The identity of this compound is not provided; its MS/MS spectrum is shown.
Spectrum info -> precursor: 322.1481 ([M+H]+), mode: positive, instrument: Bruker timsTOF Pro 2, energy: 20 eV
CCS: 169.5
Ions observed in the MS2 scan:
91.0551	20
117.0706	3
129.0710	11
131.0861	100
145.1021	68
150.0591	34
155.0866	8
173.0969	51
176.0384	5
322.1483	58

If [M+H]+ is correct, the neutral compound is 322.1481 - 1.0073 = 321.1408 Da.
10 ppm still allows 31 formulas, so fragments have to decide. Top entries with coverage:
C17H21ClFN3 +0.1 ppm, 100%
C15H17F2N5O +2.2 ppm, 100%
C17H23NO3S +3.0 ppm, 100%
C18H16FN5 +5.8 ppm, 100%
Fragment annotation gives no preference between C17H23NO3S and C18H16FN5; C17H23NO3S is the formula (+3.0 ppm, RDBE 7).
My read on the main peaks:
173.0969 C12H13O+, loss of C5H11NO2S
155.0866 C12H11+, loss of C5H13NO3S
150.0591 C5H12NO2S+, loss of C12H12O
145.1021 C11H13+, loss of C6H11NO3S
131.0861 C10H11+, loss of C7H13NO3S
129.0710 C10H9+, loss of C7H15NO3S
91.0551 C7H7+, loss of C10H17NO3S; benzyl/tropylium
Parts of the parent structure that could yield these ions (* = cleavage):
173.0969 *C(=O)CC1CC1Cc1ccccc1
150.0591 *NC1CCS(=O)(=O)C1C
145.1021 *CC1CC1Cc1ccccc1
131.0861 *C1CC1Cc1ccccc1
Structure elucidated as CC1C(NC(=O)CC2CC2Cc2ccccc2)CCS1(=O)=O; its formula is C17H23NO3S.
Some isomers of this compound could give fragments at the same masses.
